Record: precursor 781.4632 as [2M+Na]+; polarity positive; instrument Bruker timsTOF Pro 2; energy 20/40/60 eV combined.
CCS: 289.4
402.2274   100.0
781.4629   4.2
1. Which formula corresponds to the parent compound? C22H29N5O
2. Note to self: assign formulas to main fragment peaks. 402.2274 C22H29N5NaO+
